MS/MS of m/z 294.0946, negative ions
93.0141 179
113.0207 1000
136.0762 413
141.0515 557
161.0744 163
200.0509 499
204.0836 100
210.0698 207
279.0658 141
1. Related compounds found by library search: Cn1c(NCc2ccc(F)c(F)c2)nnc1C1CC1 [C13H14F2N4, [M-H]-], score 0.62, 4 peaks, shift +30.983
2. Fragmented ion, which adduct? [M-H]-
3. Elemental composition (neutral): C15H15F2NO3
4. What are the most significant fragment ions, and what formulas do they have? 141.0515 C8H7F2-; 136.0762 C8H10NO-; 113.0207 C6H3F2-; 93.0141 C6H2F-
5. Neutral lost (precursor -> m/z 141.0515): C7H7NO3
6. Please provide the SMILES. CC(c1cc(F)ccc1F)N(C)Cc1ccc(C(=O)O)o1
7. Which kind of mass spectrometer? Bruker timsTOF Pro 2
8. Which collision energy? 40 eV
9. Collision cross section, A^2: 194.4
